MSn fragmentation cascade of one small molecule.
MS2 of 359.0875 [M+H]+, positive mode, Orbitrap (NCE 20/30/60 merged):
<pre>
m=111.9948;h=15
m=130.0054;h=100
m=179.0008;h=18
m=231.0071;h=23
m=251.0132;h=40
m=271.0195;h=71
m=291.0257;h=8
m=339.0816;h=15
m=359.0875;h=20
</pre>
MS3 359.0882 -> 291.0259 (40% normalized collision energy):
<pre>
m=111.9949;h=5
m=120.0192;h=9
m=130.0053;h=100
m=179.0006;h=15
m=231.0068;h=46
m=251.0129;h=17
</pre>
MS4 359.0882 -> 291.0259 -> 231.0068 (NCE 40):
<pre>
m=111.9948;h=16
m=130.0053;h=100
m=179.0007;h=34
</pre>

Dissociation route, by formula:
C15H15ClF3N4O+ -(C5H8)-> C10H7ClF3N4O+ -(F3H3)-> C10H4ClN4O+
Question: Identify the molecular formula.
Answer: C15H14ClF3N4O
Question: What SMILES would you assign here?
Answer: O=C(NC1CCCC1)c1cnn(-c2ncccc2Cl)c1C(F)(F)F
